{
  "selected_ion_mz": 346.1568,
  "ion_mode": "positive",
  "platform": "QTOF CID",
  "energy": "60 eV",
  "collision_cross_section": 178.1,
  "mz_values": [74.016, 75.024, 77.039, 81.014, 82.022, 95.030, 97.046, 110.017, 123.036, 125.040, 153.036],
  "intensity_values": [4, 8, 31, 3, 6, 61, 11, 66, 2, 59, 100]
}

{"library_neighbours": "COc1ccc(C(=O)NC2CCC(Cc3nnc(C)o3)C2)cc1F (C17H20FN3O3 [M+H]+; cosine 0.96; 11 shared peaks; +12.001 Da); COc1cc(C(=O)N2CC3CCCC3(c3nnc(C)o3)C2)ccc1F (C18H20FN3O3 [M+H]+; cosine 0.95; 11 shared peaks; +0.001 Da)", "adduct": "[M+H]+", "neutral_mass": "345.1489", "formula": "C18H20FN3O3", "groups": "amide; methoxy; benzene ring; pyrrolidine; aryl fluoride", "smiles": "COc1cccc(C(=O)N2CC3CCCC3(c3nnc(C)o3)C2)c1F", "name": "2-[(3aR,6aR)-2-(2-fluoro-3-methoxybenzoyl)-octahydrocyclopenta[c]pyrrol-3a-yl]-5-methyl-1,3,4-oxadiazole"}
